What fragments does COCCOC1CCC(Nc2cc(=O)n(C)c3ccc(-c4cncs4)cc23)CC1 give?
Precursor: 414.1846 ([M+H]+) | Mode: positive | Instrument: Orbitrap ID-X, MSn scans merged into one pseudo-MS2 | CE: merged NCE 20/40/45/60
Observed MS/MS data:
59.0489;85,
79.0539;59,
81.0695;208,
201.0357;47,
203.0275;124,
215.0514;89,
216.0354;61,
218.0511;45,
243.0463;175,
258.0697;999,
338.1324;64,
414.1849;160
